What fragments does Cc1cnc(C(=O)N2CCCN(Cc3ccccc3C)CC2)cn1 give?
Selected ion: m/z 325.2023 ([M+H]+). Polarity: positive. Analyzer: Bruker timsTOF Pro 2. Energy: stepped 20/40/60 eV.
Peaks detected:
strong (30-100%): [105.0705, 325.2029]
medium (5-30%): [77.0391, 79.0549, 103.0549, 219.1245]
Ion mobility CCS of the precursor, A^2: 175.1
